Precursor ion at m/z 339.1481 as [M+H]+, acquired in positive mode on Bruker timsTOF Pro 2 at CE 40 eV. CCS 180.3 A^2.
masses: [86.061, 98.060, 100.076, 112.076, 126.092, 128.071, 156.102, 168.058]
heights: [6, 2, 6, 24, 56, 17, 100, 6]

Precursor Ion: C17H24ClN2O3+
Fragments: 168.058 C9H11ClN+; 156.102 C8H14NO2+; 128.071 C6H10NO2+; 126.092 C7H12NO+; 112.076 C6H10NO+; 100.076 C5H10NO+; 86.061 C4H8NO+
Diagnostic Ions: 100.076 = methylene-morpholinium
Formula: C17H23ClN2O3
Rdbe: 7
Groups: amide, tertiary amine, benzene ring, morpholine, aryl chloride
Smiles: Cc1cc(C)c(NC(=O)CN2CCOC3COCCC32)c(Cl)c1
